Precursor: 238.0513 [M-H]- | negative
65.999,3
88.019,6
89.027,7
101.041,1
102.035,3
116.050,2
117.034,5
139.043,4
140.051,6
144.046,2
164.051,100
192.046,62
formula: C14H9NO3
fragments: 192.046 C13H6NO-; 164.051 C12H6N-; 102.035 C7H4N-; 89.027 C6H3N-; 88.019 C6H2N-
smiles: O=C(O)c1ccc2noc(-c3ccccc3)c2c1
instrument: Bruker timsTOF Pro 2
collision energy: 60 eV
ccs: 157.3
